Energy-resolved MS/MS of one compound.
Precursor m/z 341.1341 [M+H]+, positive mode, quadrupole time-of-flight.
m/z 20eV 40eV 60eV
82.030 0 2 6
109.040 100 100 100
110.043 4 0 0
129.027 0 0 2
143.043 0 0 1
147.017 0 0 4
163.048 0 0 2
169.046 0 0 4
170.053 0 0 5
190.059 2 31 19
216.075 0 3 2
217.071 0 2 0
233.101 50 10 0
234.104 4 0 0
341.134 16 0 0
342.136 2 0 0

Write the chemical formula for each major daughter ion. 233.101 C9H12F3N4+; 190.059 C7H7F3N3+; 109.040 C5H5N2O+. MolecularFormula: C14H15F3N6O. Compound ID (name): 2-[4-(5-methyl-1H-pyrazole-4-carbonyl)piperazin-1-yl]-4-(trifluoromethyl)pyrimidine. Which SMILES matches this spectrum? Cc1[nH]ncc1C(=O)N1CCN(c2nccc(C(F)(F)F)n2)CC1.
